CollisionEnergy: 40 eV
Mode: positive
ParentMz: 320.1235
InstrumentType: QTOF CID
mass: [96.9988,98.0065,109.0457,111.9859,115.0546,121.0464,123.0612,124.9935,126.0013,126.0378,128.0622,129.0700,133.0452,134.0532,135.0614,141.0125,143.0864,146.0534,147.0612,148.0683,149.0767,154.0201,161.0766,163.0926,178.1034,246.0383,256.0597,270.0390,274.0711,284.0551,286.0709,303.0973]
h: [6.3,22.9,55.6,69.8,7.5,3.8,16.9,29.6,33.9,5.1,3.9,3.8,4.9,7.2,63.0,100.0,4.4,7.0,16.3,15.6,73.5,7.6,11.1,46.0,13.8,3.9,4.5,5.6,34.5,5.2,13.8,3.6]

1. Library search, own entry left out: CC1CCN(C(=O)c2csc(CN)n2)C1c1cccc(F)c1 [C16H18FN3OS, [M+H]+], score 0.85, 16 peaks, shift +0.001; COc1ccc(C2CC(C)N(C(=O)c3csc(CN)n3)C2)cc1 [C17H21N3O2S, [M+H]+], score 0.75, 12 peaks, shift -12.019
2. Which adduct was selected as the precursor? [M+H]+
3. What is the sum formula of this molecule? C16H18FN3OS
4. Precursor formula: C16H19FN3OS+
5. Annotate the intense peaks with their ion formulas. 149.0767 C10H10F+; 141.0125 C5H5N2OS+; 135.0614 C9H8F+; 111.9859 C4H2NOS+; 109.0457 C7H6F+
6. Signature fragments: 109.0457 = fluorobenzyl
7. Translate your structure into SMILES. CC1CC(c2cccc(F)c2)N(C(=O)c2csc(CN)n2)C1
